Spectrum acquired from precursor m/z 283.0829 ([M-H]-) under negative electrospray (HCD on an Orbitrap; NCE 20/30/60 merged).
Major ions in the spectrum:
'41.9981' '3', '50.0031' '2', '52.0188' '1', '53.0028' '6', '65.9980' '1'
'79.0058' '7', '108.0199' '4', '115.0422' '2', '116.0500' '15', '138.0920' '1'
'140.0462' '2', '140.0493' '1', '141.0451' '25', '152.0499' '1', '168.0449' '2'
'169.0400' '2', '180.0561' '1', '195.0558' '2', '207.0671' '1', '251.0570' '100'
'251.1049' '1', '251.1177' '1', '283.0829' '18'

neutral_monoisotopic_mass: 284.0909
Determine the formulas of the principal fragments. 251.0570 C13H7N4O2-; 141.0451 C9H5N2-; 116.0500 C8H6N-; 108.0199 C4H2N3O-; 79.0058 C4HNO-
Can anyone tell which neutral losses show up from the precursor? CH4O (methanol) to 251.0570
Which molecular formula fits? C14H12N4O3
Rings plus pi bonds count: 11
Structure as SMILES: COC(=O)c1[nH]ncc1NC(=O)c1ccc2cc[nH]c2c1
